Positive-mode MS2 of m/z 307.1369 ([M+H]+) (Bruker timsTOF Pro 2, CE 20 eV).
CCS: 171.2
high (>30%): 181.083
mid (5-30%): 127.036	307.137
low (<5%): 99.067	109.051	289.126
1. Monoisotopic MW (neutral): 306.1292
2. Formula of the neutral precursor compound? C15H16F2N4O
3. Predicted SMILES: O=C(NCc1nnc[nH]1)C1(c2ccc(F)cc2F)CCCC1
